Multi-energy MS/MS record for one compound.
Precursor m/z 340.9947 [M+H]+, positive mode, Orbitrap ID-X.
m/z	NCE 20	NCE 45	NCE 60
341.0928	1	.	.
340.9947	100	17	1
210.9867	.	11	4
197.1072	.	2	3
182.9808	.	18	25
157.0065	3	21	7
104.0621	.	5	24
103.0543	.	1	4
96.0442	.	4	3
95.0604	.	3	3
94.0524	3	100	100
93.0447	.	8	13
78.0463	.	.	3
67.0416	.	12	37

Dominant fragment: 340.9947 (C13H14BrN2O2S+) at low energy, 94.0524 (C5H6N2+) at high energy.
- Identify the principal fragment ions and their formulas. 182.9808 C8H8Br+, 157.0065 C5H5N2O2S+, 104.0621 C8H8+, 94.0524 C5H6N2+, 93.0447 C5H5N2+
- What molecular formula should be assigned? C13H13BrN2O2S
- Structure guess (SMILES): Cc1cc(Br)c(S(=O)(=O)Nc2ccncc2)cc1C
